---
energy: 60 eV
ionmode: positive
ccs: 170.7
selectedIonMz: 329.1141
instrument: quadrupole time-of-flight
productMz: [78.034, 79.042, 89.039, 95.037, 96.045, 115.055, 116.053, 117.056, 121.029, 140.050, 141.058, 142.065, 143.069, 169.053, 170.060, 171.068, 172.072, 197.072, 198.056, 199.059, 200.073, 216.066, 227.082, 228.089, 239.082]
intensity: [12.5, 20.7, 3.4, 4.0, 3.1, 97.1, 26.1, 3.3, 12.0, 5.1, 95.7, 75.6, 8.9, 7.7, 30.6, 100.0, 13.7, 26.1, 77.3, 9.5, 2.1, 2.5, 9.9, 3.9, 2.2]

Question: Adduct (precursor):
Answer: [M+H]+
Question: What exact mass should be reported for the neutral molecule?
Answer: 328.1059
Question: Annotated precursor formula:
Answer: C17H17N2O5+
Question: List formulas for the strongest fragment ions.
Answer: 198.056 C12H8NO2+; 197.072 C12H9N2O+; 171.068 C11H9NO+; 170.060 C11H8NO+; 142.065 C10H8N+; 141.058 C10H7N+; 79.042 C5H5N+; 78.034 C5H4N+
Question: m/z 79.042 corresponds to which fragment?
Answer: C5H5N+
Question: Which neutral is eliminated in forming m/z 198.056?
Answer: C5H9NO3
Question: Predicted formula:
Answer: C17H16N2O5
Question: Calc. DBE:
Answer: 11
Question: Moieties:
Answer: carboxylic acid; amide; benzene ring; pyridine; morpholine
Question: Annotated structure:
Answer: c1cc(C(=O)N2CCOC(C(=O)O)C2)ccc1Oc1cccnc1
